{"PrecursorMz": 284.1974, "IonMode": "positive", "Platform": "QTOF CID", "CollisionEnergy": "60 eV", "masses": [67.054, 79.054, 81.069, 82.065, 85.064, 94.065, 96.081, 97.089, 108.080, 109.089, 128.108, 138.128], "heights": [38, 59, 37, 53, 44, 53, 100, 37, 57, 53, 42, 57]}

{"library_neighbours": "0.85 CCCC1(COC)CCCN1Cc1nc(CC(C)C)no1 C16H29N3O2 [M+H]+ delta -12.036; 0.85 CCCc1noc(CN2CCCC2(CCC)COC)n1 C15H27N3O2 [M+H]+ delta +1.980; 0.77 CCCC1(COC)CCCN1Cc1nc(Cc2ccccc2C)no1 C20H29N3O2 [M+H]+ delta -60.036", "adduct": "[M+H]+", "formula": "C14H25N3O3", "smiles": "CCCC1(COC)CCCN1Cc1nc(COC)no1"}
